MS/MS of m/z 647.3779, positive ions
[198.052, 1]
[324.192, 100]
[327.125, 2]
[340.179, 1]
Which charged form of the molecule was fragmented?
[2M+H]+
Composition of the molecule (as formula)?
C16H25N3O4
Note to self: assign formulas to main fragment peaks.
324.192 C16H26N3O4+
Enter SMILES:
COc1c(C(=O)N2CCC(C)(C)CC(C)(C)C2)[nH]c(=O)[nH]c1=O
Known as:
5-methoxy-6-(3,3,5,5-tetramethylazepane-1-carbonyl)-1,2,3,4-tetrahydropyrimidine-2,4-dione
MS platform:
Bruker timsTOF Pro 2
Collision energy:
40 eV
CCS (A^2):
253.3
